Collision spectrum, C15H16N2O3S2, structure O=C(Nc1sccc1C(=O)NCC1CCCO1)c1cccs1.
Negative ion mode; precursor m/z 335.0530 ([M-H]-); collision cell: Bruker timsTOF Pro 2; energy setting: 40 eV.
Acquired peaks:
82.996	87
89.014	6
95.991	17
121.995	38
123.986	23
166.992	13
180.000	4
191.083	4
206.017	3
207.060	7
207.990	5
210.059	13
221.037	4
224.061	9
251.049	100
335.051	14
CCS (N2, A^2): 175.1
